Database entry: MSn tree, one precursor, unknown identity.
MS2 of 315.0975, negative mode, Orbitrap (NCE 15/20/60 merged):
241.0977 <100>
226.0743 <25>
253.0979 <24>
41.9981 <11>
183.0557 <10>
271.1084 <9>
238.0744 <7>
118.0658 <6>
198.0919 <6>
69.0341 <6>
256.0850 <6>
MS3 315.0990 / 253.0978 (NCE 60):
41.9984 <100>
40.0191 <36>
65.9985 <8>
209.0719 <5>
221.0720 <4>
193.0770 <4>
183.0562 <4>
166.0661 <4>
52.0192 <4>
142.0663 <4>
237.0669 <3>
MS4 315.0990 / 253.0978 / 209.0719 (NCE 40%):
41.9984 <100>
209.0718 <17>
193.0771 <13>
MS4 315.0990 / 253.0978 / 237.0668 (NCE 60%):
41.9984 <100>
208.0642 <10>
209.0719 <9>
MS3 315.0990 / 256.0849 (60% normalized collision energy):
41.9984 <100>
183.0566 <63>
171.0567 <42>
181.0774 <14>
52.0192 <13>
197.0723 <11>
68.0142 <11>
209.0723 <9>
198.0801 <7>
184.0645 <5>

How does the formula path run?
C16H15N2O5-, minus CH2O3 gives C15H13N2O2-, minus C2H4O gives C13H9N2O-
C16H15N2O5-, minus CH2O3 gives C15H13N2O2-, minus CH4 gives C14H9N2O2-
C16H15N2O5-, minus C2H3O2 gives C14H12N2O3-
Determine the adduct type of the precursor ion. [M-H]-
Molecular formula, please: C16H16N2O5
Structure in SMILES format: CC(NC(=O)c1noc2c1COCC2)(C(=O)O)c1ccccc1
